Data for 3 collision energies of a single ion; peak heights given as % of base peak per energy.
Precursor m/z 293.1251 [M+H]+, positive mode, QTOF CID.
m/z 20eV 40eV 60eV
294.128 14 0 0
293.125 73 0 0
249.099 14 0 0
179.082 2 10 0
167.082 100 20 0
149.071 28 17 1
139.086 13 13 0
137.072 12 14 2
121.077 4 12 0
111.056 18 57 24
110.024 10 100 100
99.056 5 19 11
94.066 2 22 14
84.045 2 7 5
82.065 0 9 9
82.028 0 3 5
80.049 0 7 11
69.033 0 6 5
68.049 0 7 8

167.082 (C8H11N2O2+) rules the low-energy spectrum, and 110.024 (C5H4NO2+) rules the high-energy one.
FORMULA: C13H16N4O4
SMILES: n1occ(C)c1C(=O)NC1COCC1Oc1cnn(C)c1
